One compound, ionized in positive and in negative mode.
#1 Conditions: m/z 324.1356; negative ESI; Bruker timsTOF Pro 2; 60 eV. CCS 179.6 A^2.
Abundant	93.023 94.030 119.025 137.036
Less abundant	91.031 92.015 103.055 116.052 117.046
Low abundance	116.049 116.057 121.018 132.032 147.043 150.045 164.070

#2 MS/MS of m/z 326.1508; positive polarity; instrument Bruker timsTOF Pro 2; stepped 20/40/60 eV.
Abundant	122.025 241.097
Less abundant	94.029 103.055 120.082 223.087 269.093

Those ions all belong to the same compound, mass 325.1429 from 324.1356 as [M-H]-; 325.1435 from 326.1508 as [M+H]+.
FORMULA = C18H19N3O3
FRAGMENTS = from the [M-H]- precursor, 137.036 C6H5N2O2-; 119.025 C6H3N2O-; 116.052 C8H6N-; 94.030 C5H4NO-; 93.023 C5H3NO-
SMILES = O=C(NC(Cc1ccccc1)C(=O)NC1CC1)c1cccnc1O
NAME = N-cyclopropyl-2-[(2-hydroxypyridin-3-yl)formamido]-3-phenylpropanamide
